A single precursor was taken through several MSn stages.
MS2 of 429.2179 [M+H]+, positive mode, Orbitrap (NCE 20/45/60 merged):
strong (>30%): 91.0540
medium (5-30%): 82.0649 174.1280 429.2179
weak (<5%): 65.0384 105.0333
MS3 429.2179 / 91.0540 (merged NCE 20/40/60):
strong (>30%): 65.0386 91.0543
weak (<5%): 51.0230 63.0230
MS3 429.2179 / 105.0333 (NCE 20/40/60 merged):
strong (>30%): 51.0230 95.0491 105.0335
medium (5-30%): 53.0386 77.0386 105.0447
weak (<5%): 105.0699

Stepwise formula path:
C27H29N2O3+, minus C20H22N2O3 gives C7H7+
C27H29N2O3+, minus C20H24N2O2 gives C7H5O+
MolecularFormula:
C27H28N2O3
Connectivity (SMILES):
O=C(COc1ccc(C(=O)c2ccccc2)cc1)NC1CCN(Cc2ccccc2)CC1
Exam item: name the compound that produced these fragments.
AdipoRon
